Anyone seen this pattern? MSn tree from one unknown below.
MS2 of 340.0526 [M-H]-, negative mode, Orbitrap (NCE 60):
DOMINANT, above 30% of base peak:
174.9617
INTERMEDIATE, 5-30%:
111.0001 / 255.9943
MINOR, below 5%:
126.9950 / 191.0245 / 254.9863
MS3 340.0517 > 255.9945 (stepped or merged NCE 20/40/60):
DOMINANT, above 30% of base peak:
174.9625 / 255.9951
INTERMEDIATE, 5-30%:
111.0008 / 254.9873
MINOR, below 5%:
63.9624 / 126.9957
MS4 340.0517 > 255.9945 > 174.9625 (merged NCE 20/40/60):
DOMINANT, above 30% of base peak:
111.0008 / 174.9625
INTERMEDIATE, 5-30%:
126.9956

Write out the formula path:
C14H15ClN3O3S- -(C5H8O)-> C9H7ClN3O2S- -(C3H3N3)-> C6H4ClO2S-
- Molecular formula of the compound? C14H16ClN3O3S
- Which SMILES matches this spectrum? O=S(=O)(Nc1cnn(C2CCOCC2)c1)c1cccc(Cl)c1
